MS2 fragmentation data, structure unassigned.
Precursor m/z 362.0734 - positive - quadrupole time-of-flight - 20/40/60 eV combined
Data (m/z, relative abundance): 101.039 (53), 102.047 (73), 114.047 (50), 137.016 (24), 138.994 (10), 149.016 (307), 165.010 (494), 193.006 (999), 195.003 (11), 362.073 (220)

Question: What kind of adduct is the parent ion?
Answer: [M+H]+
Question: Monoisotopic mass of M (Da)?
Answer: 361.0652
Question: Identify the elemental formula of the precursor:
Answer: C17H17ClN3O2S+
Question: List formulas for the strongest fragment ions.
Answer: 193.006 C10H6ClO2+; 165.010 C9H6ClO+; 149.016 C9H6Cl+; 114.047 C9H6+; 102.047 C8H6+; 101.039 C8H5+
Question: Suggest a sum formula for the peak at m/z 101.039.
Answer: C8H5+
Question: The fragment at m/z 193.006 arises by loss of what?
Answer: C7H11N3S
Question: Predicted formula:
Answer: C17H16ClN3O2S
Question: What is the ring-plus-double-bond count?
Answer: 11
Question: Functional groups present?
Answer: amide; aniline nitrogen; benzene ring; piperazine; thiazole; aryl chloride
Question: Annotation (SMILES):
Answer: O=C(C1=Cc2cc(Cl)ccc2OC1)N1CCN(c2nccs2)CC1
